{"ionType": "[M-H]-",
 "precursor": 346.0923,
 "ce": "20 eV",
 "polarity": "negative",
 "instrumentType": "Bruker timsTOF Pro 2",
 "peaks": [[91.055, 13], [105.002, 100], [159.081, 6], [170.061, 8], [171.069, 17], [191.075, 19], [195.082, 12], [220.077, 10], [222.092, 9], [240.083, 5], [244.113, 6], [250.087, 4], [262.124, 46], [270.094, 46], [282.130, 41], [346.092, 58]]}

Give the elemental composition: C18H18FNO3S. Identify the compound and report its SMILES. O=C(NC(Cc1ccccc1)c1ccccc1F)C1CCS1(=O)=O.
